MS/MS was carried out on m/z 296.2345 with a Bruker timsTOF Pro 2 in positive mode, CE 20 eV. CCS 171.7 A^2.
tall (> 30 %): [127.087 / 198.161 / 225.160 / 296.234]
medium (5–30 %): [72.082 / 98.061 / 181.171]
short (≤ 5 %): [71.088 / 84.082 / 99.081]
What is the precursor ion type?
[M+H]+
What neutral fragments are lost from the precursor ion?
C4H9N (pyrrolidine) to 225.160
Which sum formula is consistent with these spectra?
C16H29N3O2
Structural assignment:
C1(NC(=O)N2CCCC2)CCN(C(=O)C(CC)CC)CC1
